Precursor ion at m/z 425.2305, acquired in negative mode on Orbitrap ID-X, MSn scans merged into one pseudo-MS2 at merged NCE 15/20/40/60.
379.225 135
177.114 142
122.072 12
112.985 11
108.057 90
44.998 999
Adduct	[M+HCOO]-
Candidate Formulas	C13H29F5N6O (0.0 ppm), C21H28N6O (-0.4 ppm), C18H29FN6O2 (-3.4 ppm), C20H32F4O2 (-4.1 ppm); 21 CHNOPSFCl formulas within 5 ppm
Formula	C21H28N6O
Fragments	379.225 C21H27N6O-, 177.114 C9H13N4-, 108.057 C5H6N3-
Groups	aniline nitrogen, urea, benzene ring, piperidine, piperazine, pyrimidine
Smiles	c1(N2CCCC(NC(=O)N3CCN(c4ccnc(C)n4)CC3)C2)ccccc1
